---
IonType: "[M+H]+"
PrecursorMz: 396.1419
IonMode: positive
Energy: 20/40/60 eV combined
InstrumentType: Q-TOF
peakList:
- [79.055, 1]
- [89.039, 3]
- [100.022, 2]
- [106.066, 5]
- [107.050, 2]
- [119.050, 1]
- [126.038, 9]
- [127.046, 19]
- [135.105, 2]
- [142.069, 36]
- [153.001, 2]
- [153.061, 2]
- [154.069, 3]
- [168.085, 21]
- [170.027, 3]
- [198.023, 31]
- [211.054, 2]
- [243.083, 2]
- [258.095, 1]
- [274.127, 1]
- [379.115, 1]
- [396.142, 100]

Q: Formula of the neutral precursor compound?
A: C18H25N3O3S2
Q: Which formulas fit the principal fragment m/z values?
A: 198.023 C8H8NO3S+; 168.085 C9H14NS+; 154.069 C8H12NS+; 142.069 C7H12NS+; 127.046 C6H9NS+; 126.038 C6H8NS+
Q: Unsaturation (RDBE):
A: 8
Q: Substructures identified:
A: amide, sulfonamide, benzene ring, thiazole
Q: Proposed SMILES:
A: Cc1ccc(S(N)(=O)=O)cc1C(=O)N(C)C(C)c1sc(C(C)C)nc1C
